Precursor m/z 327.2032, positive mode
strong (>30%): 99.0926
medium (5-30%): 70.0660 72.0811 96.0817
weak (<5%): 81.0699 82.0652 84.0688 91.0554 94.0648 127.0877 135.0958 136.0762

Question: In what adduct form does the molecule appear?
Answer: [M+H]+
Question: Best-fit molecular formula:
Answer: C15H26N4O4
Question: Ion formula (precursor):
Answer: C15H27N4O4+
Question: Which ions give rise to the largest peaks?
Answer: 99.0926 C5H11N2+, 96.0817 C6H10N+, 84.0688 C4H8N2+, 72.0811 C4H10N+, 70.0660 C4H8N+
Question: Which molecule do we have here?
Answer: 2-{3-hydroxy-1-[2-(4-methyl-3-oxopiperazin-1-yl)acetyl]piperidin-3-yl}-N-methylacetamide
Question: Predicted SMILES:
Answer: CNC(=O)CC1(O)CCCN(C(=O)CN2CCN(C)C(=O)C2)C1
Question: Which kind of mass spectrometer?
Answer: Bruker timsTOF Pro 2
Question: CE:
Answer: 60 eV
Question: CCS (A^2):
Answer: 175.9
